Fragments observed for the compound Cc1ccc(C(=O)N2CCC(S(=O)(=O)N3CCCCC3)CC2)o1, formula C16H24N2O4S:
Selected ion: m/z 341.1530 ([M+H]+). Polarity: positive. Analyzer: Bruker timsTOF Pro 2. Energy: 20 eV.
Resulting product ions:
192.1027 <100> = C11H14NO2+; 341.1536 <49> = C16H25N2O4S+; 109.0289 <32> = C6H5O2+; 98.0971 <7>; 138.0555 <4> = C7H8NO2+; 256.0645 <4> = C11H14NO4S+
Collision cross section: 178.8
